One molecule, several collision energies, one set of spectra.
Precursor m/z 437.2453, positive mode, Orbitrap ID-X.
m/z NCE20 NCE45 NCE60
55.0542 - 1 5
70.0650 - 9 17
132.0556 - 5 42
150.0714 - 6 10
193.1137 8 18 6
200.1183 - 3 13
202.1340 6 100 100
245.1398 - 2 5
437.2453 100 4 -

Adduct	[M+H]+
Fragments	193.1137 C11H14FN2+; 150.0714 C9H9FN+; 132.0556 C7H6N3+; 70.0650 C4H8N+
Formula	C24H29FN6O
Smiles	CC1CCN(c2ccc(-c3noc(CN4CCN(c5ccccc5F)CC4)n3)cn2)CC1
